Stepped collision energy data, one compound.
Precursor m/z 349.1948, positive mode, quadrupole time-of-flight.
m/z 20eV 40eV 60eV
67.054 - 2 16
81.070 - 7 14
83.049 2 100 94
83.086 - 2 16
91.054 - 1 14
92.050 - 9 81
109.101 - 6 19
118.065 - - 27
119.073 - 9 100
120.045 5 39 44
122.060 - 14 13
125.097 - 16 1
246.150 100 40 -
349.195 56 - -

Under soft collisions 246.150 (C15H20NO2+) leads; under hard collisions 119.073 (C8H9N+) leads.
PRECURSOR_TYPE:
[M+H]+
Fragmentation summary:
246.150 C15H20NO2+; 125.097 C8H13O+; 122.060 C7H8NO+; 120.045 C7H6NO+; 119.073 C8H9N+; 118.065 C8H8N+; 109.101 C8H13+; 92.050 C6H6N+
Neutral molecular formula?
C19H28N2O2S
Title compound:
N-[1-(oxan-4-yl)propan-2-yl]-3-(thiomorpholine-4-carbonyl)aniline
Compound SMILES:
CC(CC1CCOCC1)Nc1cccc(C(=O)N2CCSCC2)c1
